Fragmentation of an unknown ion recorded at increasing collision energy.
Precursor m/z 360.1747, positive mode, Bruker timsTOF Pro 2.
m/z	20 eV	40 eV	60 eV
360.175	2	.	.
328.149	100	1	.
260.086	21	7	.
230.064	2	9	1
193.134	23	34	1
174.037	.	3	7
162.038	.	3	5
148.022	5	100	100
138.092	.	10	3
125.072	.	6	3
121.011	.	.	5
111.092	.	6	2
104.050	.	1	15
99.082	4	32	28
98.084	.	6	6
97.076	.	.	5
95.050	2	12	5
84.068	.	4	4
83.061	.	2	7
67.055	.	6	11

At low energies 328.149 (C18H22N3OS+) dominates the spectrum; 148.022 (C8H6NS+) does so at high energies.
Which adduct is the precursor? [M+H]+. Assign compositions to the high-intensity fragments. 328.149 C18H22N3OS+; 260.086 C13H14N3OS+; 193.134 C11H17N2O+; 148.022 C8H6NS+; 138.092 C8H12NO+; 104.050 C7H6N+; 99.082 C6H11O+; 95.050 C6H7O+. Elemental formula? C19H25N3O2S. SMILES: COC(C)(C(=O)N1CCN(Cc2nc3ccccc3s2)CC1)C1CC1.
